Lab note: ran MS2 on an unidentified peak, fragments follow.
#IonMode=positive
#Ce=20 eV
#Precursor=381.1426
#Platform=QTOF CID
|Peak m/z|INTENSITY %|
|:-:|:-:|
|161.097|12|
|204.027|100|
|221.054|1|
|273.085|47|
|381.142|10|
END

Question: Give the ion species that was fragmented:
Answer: [M+H]+
Question: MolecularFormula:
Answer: C19H19F3N2O3
Question: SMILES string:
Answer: COc1ccc(C2CCCN2C(=O)c2ccc(OCC(F)(F)F)nc2)cc1
